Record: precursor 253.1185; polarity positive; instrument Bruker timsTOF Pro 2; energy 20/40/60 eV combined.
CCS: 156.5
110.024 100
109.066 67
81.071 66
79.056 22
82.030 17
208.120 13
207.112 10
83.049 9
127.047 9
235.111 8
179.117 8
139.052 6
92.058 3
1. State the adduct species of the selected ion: [M+H]+
2. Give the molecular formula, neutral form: C12H16N2O4
3. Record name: 2-(cyclopropylmethyl)-3-[(4-methyl-1,3-oxazol-5-yl)formamido]propanoic acid
4. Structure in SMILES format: Cc1ncoc1C(=O)NCC(CC1CC1)C(=O)O
